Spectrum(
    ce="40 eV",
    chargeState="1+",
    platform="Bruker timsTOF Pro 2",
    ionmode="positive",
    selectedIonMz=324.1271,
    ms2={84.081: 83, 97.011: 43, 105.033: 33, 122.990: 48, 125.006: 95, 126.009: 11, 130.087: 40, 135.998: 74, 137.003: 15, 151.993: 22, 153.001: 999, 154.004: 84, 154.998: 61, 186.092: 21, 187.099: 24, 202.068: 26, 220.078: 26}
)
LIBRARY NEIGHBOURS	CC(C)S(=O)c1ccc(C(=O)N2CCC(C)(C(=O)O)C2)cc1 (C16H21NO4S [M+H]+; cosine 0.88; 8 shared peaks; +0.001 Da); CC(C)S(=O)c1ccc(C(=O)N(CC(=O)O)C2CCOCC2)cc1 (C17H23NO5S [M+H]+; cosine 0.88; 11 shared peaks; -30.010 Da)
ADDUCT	[M+H]+
NEUTRAL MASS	323.1191
CANDIDATE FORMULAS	C8H21Cl2F2N7 (-1.6 ppm), C16H21NO4S (+2.1 ppm), C9H13F4N9 (-9.8 ppm); 45 CHNOPSFCl formulas within 10 ppm
FORMULA	C16H21NO4S
SMILES	CC(C)S(=O)c1ccc(C(=O)N2CCCCC2C(=O)O)cc1
